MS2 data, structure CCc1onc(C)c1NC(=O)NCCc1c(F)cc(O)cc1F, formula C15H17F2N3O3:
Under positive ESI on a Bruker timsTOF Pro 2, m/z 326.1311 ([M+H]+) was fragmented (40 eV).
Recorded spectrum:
# High, over 30%
86.0608 100.0762 110.0604 [C6H8NO+] 157.0464 [C8H7F2O+]
# Mid, 5 to 30%
71.0611 [C3H7N2+] 72.0820 82.0659 [C5H8N+] 109.0460 127.0360 [C7H5F2+] 127.0870 [C6H11N2O+] 129.0514 [C7H7F2+] 137.0404
